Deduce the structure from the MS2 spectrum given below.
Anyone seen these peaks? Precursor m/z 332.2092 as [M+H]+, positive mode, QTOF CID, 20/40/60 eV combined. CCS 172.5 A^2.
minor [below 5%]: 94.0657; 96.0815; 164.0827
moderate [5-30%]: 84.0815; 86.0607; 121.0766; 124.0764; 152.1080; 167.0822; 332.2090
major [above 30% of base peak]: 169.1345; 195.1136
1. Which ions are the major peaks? 195.1136 C10H15N2O2+; 169.1345 C9H17N2O+; 167.0822 C8H11N2O2+; 152.1080 C9H14NO+; 124.0764 C7H10NO+; 121.0766 C7H9N2+; 86.0607 C4H8NO+; 84.0815 C5H10N+
2. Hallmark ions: 84.0815 = tetrahydropyridinium (piperidine type)
3. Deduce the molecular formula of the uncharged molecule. C17H25N5O2
4. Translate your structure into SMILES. O=C(NC1CCc2cn[nH]c2C1)N1CCC(N2CCCC2=O)CC1
5. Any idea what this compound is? 4-(2-oxopyrrolidin-1-yl)-N-(4,5,6,7-tetrahydro-1H-indazol-6-yl)piperidine-1-carboxamide
